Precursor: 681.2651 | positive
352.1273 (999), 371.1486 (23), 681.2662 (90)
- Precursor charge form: [2M+Na]+
- So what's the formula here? C17H19N3O4
- MS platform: Bruker timsTOF Pro 2
- CE: 20 eV
- Collision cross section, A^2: 256.4
